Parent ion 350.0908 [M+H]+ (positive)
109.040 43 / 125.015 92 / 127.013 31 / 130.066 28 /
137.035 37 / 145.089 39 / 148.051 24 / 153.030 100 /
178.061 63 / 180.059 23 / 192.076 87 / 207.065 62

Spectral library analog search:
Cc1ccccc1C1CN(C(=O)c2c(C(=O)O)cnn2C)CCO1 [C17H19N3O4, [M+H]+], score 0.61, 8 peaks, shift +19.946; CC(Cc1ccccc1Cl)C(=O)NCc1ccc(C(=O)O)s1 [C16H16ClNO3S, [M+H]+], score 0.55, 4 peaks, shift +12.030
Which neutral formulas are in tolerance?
C16H16ClN3O4 (+1.7 ppm), C14H18ClF2N3OS (+2.3 ppm), C10H22F2N3O2PS2 (-6.8 ppm); 100 CHNOPSFCl formulas within 10 ppm
What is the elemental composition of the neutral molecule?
C16H16ClN3O4
Predicted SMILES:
Cn1ncc(C(=O)O)c1C(=O)N1CCOC(c2ccc(Cl)cc2)C1
Which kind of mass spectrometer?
Bruker timsTOF Pro 2
Which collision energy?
40 eV
Collision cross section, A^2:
178.2
